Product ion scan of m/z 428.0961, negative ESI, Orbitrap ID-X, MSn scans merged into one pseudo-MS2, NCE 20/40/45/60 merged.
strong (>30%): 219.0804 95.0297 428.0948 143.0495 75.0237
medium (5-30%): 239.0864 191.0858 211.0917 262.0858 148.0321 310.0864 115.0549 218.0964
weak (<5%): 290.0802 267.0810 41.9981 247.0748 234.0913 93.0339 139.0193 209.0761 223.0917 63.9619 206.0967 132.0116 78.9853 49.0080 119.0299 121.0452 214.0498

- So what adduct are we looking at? [M-H]-
- Possible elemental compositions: C15H23ClF3N5S2 (-0.4 ppm), C14H25Cl2F4N3OS (+0.5 ppm), C22H20FNO5S (-2.9 ppm); 122 CHNOPSFCl formulas within 5 ppm
- Suggest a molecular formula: C22H20FNO5S
- Substructure-indicative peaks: 41.9981 = cyanate
- List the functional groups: lactam, sulfone, ketone, benzene ring, aryl fluoride
- SMILES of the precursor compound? Cc1ccc(C(O)=C2C(=O)C(=O)N(C3CCS(=O)(=O)C3)C2c2ccccc2F)cc1
